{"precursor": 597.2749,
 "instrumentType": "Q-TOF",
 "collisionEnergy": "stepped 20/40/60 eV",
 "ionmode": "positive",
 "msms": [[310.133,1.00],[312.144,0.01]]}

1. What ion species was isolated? [2M+Na]+
2. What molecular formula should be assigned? C16H18FN3O
